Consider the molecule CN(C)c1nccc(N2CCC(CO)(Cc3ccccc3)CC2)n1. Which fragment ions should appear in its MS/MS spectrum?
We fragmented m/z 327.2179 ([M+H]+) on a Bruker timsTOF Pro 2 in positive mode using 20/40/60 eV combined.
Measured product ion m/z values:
122.072;65 <C6H8N3+>,
151.098;177 <C7H11N4+>,
205.145;145 <C11H17N4+>,
219.161;517 <C12H19N4+>,
235.156;30 <C12H19N4O+>,
327.219;999 <C19H27N4O+>
